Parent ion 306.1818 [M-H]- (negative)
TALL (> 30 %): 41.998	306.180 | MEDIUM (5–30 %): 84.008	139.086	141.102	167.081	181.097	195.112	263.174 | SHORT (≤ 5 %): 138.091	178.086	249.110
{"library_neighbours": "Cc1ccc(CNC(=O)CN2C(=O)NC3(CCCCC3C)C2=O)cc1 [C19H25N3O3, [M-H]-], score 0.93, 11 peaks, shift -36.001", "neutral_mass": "307.1896", "formula": "C16H25N3O3", "fragments": "263.174 C15H23N2O2-; 195.112 C10H15N2O2-; 181.097 C9H13N2O2-; 141.102 C7H13N2O-; 41.998 CNO-", "smiles": "CC1CCCCC12NC(=O)N(CC(=O)NC1CCCC1)C2=O", "name": "N-cyclopentyl-2-(6-methyl-2,4-dioxo-1,3-diazaspiro(4.5)decan-3-yl)acetamide", "instrument": "Orbitrap ID-X", "collision_energy": "NCE 45"}
